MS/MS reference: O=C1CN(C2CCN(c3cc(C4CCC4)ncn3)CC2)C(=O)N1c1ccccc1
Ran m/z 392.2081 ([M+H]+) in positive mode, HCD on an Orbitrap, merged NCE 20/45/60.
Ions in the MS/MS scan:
mz,intensity
68.049,46
134.071,601
160.087,84
188.118,313
215.082,51
243.113,21
364.177,623
392.208,999
